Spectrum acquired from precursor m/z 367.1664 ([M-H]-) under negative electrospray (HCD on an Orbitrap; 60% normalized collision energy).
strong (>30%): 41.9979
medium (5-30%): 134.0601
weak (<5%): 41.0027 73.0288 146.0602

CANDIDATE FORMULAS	C21H24N2O4 (+0.2 ppm), C21H30ClFS (-1.1 ppm), C22H20N6 (-3.4 ppm), C16H24F4N2O3 (+3.7 ppm); 35 CHNOPSFCl formulas within 5 ppm
FORMULA	C21H24N2O4
DIAGNOSTIC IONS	41.9979 = cyanate
CLASS	Hybrid peptides
SMILES	COC(=O)CCNC(=O)C(Cc1ccccc1)NC(=O)c1ccc(C)cc1
